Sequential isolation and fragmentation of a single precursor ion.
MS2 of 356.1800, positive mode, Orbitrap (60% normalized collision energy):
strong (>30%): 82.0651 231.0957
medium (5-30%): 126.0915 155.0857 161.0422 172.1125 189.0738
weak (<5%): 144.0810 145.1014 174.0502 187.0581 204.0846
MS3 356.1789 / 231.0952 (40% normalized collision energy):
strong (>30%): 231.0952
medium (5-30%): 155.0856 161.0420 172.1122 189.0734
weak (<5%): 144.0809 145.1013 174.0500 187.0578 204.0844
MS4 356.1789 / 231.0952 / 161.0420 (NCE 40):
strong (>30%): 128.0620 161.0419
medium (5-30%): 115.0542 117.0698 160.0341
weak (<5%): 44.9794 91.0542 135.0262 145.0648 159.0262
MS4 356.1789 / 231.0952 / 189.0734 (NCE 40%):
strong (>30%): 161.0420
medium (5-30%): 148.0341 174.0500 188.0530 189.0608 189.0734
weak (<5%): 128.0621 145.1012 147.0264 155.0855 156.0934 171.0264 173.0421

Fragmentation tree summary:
C20H26N3OS+, minus C7H11NO gives C13H15N2S+, minus CH2N2 gives C12H13S+
Question: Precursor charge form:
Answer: [M+H]+
Question: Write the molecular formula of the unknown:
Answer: C20H25N3OS
Question: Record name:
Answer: N-[4-(2,3-dihydro-1H-inden-5-yl)-5-methyl-1,3-thiazol-2-yl]-3-(pyrrolidin-3-yl)propanamide
Question: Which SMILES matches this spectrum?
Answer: Cc1sc(NC(=O)CCC2CCNC2)nc1-c1ccc2c(c1)CCC2
